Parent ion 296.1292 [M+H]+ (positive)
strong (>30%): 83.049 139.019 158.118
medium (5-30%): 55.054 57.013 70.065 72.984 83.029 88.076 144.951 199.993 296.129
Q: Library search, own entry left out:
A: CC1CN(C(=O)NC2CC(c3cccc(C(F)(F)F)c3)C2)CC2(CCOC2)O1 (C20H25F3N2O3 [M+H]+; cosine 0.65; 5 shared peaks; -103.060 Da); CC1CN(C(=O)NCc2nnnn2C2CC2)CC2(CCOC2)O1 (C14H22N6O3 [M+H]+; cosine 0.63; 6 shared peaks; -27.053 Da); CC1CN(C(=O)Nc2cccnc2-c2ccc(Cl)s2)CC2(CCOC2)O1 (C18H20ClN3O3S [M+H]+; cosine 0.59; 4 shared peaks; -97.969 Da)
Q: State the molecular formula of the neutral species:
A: C15H18FNO4
Q: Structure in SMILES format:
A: CC1CN(C(=O)c2c(O)cccc2F)CC2(CCOC2)O1
Q: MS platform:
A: Orbitrap ID-X, MSn scans merged into one pseudo-MS2
Q: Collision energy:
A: NCE 20/30/40/60 merged
